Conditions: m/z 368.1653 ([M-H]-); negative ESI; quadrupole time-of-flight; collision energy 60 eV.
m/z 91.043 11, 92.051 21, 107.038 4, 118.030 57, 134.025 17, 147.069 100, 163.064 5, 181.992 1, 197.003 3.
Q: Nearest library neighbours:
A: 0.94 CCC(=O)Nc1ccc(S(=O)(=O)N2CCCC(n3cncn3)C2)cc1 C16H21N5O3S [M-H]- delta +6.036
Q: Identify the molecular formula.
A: C17H27N3O4S
Q: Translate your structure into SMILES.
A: O1C(C)CN(CCNS(=O)(=O)c2ccc(NC(=O)CC)cc2)CC1C
